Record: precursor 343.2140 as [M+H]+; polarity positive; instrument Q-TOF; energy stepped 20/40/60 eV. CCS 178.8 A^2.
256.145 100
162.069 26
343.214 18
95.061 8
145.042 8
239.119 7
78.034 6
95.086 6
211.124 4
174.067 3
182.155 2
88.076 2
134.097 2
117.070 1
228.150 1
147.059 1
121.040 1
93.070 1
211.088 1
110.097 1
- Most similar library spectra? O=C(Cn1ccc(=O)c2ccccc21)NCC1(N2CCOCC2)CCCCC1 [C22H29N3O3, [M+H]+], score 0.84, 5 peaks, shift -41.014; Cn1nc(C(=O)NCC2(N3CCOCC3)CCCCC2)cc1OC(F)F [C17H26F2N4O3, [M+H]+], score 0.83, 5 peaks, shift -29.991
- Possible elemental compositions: C18H31ClN2O2 (-2.0 ppm), C19H26N4O2 (+3.4 ppm), C14H32FN2O4P (-4.8 ppm), C14H27ClN8 (+5.9 ppm), C14H24F2N8 (-7.2 ppm); 32 CHNOPSFCl formulas within 10 ppm
- What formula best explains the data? C19H26N4O2
- How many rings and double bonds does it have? 9
- Tentative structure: O=c1cc(NCC2(N3CCOCC3)CCCCC2)nc2ccccn12
